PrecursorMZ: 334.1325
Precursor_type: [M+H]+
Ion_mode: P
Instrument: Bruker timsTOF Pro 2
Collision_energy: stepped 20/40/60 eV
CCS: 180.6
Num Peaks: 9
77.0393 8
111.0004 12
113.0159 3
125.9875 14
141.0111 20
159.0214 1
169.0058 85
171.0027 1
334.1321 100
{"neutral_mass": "333.1244", "precursor_ion": "C17H21ClN3O2+", "fragments": "169.0058 C8H6ClO2+, 141.0111 C7H6ClO+, 111.0004 C6H4Cl+, 77.0393 C6H5+", "diagnostic_ions": "77.0393 = phenyl", "formula": "C17H20ClN3O2", "rdbe": "9", "groups": "amide; methoxy; benzene ring; piperidine; imidazole; aryl chloride", "smiles": "COc1cc(C(=O)N2CCC(Cc3ncc[nH]3)CC2)ccc1Cl"}
